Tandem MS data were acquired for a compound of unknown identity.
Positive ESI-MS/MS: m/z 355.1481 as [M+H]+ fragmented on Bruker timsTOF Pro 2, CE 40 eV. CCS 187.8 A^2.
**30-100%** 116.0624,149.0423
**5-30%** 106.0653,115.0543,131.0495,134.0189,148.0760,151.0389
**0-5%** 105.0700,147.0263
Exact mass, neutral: 354.1402
Parent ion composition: C20H23N2O2S+
Assign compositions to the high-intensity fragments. 149.0423 C9H9S+; 148.0760 C9H10NO+; 131.0495 C9H7O+; 116.0624 C9H8+; 106.0653 C7H8N+
Can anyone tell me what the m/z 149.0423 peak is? C9H9S+
Assign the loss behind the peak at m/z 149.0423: C11H14N2O2
Composition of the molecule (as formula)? C20H22N2O2S
Rings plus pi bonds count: 11
Substructure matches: amide, thioether, benzene ring
Any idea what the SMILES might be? CC(=O)NC(CC(=O)NC1CCSc2ccccc21)c1ccccc1
Name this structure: N-(3,4-dihydro-2H-1-benzothiopyran-4-yl)-3-acetamido-3-phenylpropanamide
